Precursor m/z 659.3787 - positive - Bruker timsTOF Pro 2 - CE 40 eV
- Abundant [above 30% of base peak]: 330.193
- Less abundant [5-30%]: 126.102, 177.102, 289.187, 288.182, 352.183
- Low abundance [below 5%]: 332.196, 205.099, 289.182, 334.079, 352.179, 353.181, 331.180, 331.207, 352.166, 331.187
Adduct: [2M+H]+
Neutral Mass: 329.1852
Formula: C17H23N5O2
Smiles: CC(=O)Nc1ccc(C)c(NCC(=O)Nc2c(C)nn(C)c2C)c1
